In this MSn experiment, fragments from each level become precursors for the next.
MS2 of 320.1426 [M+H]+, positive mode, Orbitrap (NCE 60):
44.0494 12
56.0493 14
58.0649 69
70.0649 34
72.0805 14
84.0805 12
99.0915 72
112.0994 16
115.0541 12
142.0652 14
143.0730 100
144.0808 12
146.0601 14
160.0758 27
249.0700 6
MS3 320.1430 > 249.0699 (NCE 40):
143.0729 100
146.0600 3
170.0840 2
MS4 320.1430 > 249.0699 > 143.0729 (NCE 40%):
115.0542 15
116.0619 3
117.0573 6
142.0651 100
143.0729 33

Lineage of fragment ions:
C16H22N3O2S+ -(C4H9N)-> C12H13N2O2S+ -(C2H4NO2S)-> C10H9N+
{"formula": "C16H21N3O2S", "smiles": "O=S(=O)(c1cccc2cncc(C)c12)N1CCCNCC1C"}
